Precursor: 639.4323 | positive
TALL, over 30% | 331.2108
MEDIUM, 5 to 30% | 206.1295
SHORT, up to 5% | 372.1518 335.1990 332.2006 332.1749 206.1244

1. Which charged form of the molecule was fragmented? [2M+Na]+
2. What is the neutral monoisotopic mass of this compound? 308.2212
3. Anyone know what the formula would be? C16H28N4O2
4. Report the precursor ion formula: C32H56N8NaO4+
5. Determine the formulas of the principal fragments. 331.2108 C16H28N4NaO2+; 206.1295 C11H16N3O+
6. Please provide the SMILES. C=CCNC(=O)NC1CCN(C(=O)NC2CCCCC2)CC1
7. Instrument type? Bruker timsTOF Pro 2
8. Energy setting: 40 eV
9. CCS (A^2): 249.9
